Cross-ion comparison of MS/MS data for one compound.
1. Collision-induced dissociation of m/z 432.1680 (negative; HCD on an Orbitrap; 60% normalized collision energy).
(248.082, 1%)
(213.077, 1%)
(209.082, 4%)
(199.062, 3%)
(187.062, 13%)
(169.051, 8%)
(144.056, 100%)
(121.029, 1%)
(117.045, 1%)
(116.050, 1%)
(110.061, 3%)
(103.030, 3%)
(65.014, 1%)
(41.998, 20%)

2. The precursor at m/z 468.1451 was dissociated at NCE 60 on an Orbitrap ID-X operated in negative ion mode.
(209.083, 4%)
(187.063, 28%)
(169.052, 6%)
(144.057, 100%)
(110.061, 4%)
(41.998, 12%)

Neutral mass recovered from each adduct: 433.1753 from 432.1680 as [M-H]-; 433.1757 from 468.1451 as [M+Cl]-.
Q: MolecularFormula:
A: C23H23N5O4
Q: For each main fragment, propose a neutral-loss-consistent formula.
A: from the [M-H]- precursor, 187.062 C9H7N4O-; 110.061 C6H8NO-; 41.998 CNO-
Q: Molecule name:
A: N-[(2H-1,3-BENZODIOXOL-5-YL)METHYL]-1-[5-(PYRIDIN-4-YL)-1H-PYRAZOLE-3-CARBONYL]PIPERIDINE-3-CARBOXAMIDE
Q: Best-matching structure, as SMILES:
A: O=C(NCc1ccc2c(c1)OCO2)C1CCCN(C(=O)c2cc(-c3ccncc3)n[nH]2)C1
